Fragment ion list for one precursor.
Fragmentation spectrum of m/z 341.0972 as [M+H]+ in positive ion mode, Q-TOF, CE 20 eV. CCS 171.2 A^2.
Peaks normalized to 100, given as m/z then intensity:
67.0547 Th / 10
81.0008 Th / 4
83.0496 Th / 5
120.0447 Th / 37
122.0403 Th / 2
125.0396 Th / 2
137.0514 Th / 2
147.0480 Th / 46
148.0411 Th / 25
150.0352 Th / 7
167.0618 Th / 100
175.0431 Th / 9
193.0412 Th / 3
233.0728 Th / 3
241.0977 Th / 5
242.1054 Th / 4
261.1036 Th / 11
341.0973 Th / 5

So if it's [M+H]+, the molecule itself is 341.0972 - 1.0073 = 340.0899 Da.
Accurate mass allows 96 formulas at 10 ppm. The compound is C15H17FN2O4S (+1.8 ppm, 8 rings plus double bonds).
Subformula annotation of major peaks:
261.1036 C14H14FN2O2+, loss of CH4O2S
242.1054 C14H14N2O2+, loss of CH4FO2S
241.0977 C14H13N2O2+, loss of CH5FO2S
193.0412 C9H6FN2O2+, loss of C6H12O2S
167.0618 C8H8FN2O+, loss of C7H10O3S
147.0480 C6H11O2S+, loss of C9H7FN2O2
120.0447 C7H6NO+, loss of C8H12FNO3S
81.0008 CH5O2S+, loss of C14H13FN2O2
67.0547 C5H7+, loss of C10H11FN2O4S
Observed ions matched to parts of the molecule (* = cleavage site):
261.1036 *CC1(Cc2nc(COc3ccccc3F)no2)CC1
242.1054 *CC1(Cc2nc(COc3ccccc3*)no2)CC1
241.0977 *CC1(Cc2nc(COc3ccccc3*)no2)CC1
193.0412 *c1nc(COc2ccccc2F)no1
Correct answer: CS(=O)(=O)CC1(Cc2nc(COc3ccccc3F)no2)CC1 with formula C15H17FN2O4S
